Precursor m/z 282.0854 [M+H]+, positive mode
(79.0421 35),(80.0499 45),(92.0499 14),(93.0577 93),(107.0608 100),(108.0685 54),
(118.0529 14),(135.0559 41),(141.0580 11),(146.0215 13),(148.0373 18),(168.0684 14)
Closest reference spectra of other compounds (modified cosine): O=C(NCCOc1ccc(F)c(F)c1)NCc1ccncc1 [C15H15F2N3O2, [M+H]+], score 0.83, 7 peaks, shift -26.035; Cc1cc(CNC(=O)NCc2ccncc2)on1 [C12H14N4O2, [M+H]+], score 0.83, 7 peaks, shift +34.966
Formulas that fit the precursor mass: C8H8FN9O2 (-1.3 ppm), C13H10F3N3O (+1.9 ppm), C8H11N9OS (-9.3 ppm), C13H16ClN3S (+9.9 ppm); 32 CHNOPSFCl formulas within 10 ppm
Based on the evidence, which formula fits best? C13H10F3N3O
Assign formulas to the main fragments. 135.0559 C7H7N2O+; 108.0685 C6H8N2+; 107.0608 C6H7N2+; 93.0577 C6H7N+; 80.0499 C5H6N+
Structure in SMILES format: c1cc(C(=O)NCc2ccncc2)ncc1C(F)(F)F
Which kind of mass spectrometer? Bruker timsTOF Pro 2
Collision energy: 60 eV
CCS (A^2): 166.1
